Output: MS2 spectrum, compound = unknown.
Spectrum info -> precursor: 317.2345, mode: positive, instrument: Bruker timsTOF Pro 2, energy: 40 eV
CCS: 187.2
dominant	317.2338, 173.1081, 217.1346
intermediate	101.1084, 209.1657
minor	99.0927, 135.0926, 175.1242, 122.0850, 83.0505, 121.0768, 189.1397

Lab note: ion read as [M+H]+, so M = 317.2345 - 1.0073 = 316.2272 Da.
Only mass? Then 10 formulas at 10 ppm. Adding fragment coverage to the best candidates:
C18H28N4O +2.9 ppm, 100%
C8H26F2N10O +4.1 ppm, 86%
C11H25FN10 +7.8 ppm, 61%
Since C18H28N4O explains more fragment intensity than any rival, it was chosen (+2.9 ppm, RDBE 7).
Given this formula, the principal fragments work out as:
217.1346 C13H17N2O+, loss of C5H12N2
209.1657 C12H21N2O+, loss of C6H8N2
173.1081 C11H13N2+, loss of C7H16N2O
135.0926 C8H11N2+, loss of C10H18N2O
101.1084 C5H13N2+, loss of C13H16N2O
99.0927 C5H11N2+, loss of C13H18N2O
Putative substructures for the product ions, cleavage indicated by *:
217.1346 *C(=O)CC1CCN(c2ccnc(C)c2)CC1
209.1657 *CCC(CC*)CC(=O)N1CCN(C)CC1
173.1081 *C1CCN(c2ccnc(C)c2)CC1
101.1084 *N1CCN(C)CC1
The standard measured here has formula C18H28N4O and structure Cc1cc(N2CCC(CC(=O)N3CCN(C)CC3)CC2)ccn1.
